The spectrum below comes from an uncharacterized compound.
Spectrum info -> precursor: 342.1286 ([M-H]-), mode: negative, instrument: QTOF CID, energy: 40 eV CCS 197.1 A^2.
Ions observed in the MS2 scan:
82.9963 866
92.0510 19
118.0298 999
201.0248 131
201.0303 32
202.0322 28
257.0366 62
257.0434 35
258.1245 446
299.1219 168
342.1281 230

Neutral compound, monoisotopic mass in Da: 343.1354
Best-matching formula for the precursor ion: C18H20N3O2S-
Which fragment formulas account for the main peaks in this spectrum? 258.1245 C14H16N3O2-; 118.0298 C7H4NO-; 82.9963 C4H3S-
What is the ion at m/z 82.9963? C4H3S-
Determine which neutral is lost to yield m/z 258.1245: C4H4S
Chemical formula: C18H21N3O2S
Calc. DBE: 10
Notes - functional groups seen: amide; tertiary amine; benzene ring; pyrrolidine; thiophene
Identify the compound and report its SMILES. O=C(NCCN1CCCC1)c1ccc(NC(=O)c2ccsc2)cc1
